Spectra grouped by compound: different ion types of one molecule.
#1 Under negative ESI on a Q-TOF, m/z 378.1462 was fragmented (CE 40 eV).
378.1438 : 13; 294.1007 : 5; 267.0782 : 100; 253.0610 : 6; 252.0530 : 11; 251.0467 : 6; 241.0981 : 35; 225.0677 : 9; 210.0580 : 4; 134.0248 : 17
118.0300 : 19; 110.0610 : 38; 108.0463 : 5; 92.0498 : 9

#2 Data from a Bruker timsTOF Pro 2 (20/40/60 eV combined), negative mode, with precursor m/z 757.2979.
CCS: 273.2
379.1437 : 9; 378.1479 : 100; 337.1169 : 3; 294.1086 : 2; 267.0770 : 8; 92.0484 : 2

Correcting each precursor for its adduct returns 379.1535 from 378.1462 as [M-H]-; 379.1526 from 757.2979 as [2M-H]-.
FORMULA: C21H21N3O4
FRAGMENTS: from the [M-H]- precursor, 267.0782 C15H11N2O3-, 241.0981 C14H13N2O2-, 134.0248 C7H4NO2-, 118.0300 C7H4NO-, 110.0610 C6H8NO-
NAME: 3-[2-(3,5-dimethyl-1,2-oxazol-4-yl)acetamido]-N-(3-methoxyphenyl)benzamide
SMILES: COc1cccc(NC(=O)c2cccc(NC(=O)Cc3c(C)noc3C)c2)c1
